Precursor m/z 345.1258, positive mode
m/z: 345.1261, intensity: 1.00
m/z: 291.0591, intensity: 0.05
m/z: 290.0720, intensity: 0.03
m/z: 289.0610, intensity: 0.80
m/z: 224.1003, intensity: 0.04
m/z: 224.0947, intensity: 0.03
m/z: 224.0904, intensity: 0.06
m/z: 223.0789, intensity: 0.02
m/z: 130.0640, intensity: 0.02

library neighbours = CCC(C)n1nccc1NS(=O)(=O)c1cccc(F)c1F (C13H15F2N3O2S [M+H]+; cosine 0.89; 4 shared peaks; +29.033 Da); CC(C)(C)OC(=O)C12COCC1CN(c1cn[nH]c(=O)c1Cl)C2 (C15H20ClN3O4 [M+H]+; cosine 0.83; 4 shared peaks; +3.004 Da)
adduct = [M+Na]+
candidate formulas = C16H20ClFN4 (+1.6 ppm), C9H22N8OS2 (+2.4 ppm), C16H22F4S (-3.9 ppm), C16H22N2O3S (+4.6 ppm), C13H23F5OS (-7.4 ppm); 43 CHNOPSFCl formulas within 10 ppm
formula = C16H22N2O3S
groups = amide, sulfone, benzene ring, indole
smiles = CC(C)(C)S(=O)(=O)CCNC(=O)Cc1c[nH]c2ccccc12
instrument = Bruker timsTOF Pro 2
collision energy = 20/40/60 eV combined
ccs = 175.5
